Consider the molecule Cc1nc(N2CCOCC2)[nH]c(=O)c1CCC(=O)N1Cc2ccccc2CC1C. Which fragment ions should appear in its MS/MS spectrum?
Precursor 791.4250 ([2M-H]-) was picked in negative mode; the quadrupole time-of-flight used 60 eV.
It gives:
# minor, 0-5%
326.149 [C18H20N3O3-]
# moderate, 5-30%
248.103 [C12H14N3O3-]
# major, 30-100%
395.209 [C22H27N4O3-]
